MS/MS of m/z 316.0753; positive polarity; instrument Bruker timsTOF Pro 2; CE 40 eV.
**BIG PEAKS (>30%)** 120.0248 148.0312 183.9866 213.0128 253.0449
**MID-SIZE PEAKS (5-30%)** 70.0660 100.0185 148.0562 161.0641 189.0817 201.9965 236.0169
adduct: [M+NH4]+
candidate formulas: C13H12F2N2S2 (+1.6 ppm), C12H11FN2O4S (-3.0 ppm), C12H17ClF2S2 (-4.5 ppm), C8H7FN8O2S (+6.1 ppm); 68 CHNOPSFCl formulas within 10 ppm
formula: C12H11FN2O4S
fragments: 253.0449 C11H10FN2O2S+, 236.0169 C11H7FNO2S+, 213.0128 C8H6FN2O2S+, 183.9866 C7H3FNO2S+, 120.0248 C7H3FN+
smiles: O=S(=O)(c1cccc(F)c1C#N)N(CC=C)CC(=O)O
name: 2-[N-(prop-2-en-1-yl)-2-cyano-3-fluorobenzenesulfonamido]acetic acid
